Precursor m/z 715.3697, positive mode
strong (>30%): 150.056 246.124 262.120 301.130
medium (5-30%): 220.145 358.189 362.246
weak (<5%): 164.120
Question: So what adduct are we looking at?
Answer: [2M+H]+
Question: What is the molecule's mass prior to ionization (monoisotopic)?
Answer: 357.1801
Question: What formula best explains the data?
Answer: C18H23N5O3
Question: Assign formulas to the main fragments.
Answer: 358.189 C18H24N5O3+; 301.130 C15H17N4O3+; 262.120 C13H16N3O3+; 246.124 C13H16N3O2+; 220.145 C12H18N3O+; 150.056 C8H8NO2+
Question: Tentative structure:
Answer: Cc1ocnc1CNC(=O)C1CC(=O)N(C2CC2)C1c1cnn(C)c1C
Question: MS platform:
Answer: Bruker timsTOF Pro 2
Question: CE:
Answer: 40 eV
Question: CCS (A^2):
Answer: 274.0
